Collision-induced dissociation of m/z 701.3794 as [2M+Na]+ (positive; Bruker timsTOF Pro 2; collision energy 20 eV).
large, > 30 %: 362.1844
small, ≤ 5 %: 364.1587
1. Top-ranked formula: C20H25N3O2
2. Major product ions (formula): 362.1844 C20H25N3NaO2+
3. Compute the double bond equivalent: 10
